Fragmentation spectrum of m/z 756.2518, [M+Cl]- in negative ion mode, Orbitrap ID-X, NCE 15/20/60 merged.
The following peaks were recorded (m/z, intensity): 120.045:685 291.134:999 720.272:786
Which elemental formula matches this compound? C41H43N3O7S. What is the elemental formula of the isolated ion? C41H43ClN3O7S-. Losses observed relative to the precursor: ClH (hydrogen chloride) to 720.272. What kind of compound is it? Azoles / Oxazoles. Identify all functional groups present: amide; alcohol; thioether; benzene ring. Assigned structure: O=C(CCCCCCC(=O)Nc1ccc(C2OC(CSc3nc(-c4ccccc4)c(-c4ccccc4)o3)CC(c3ccc(CO)cc3)O2)cc1)NO. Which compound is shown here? Tubacin.
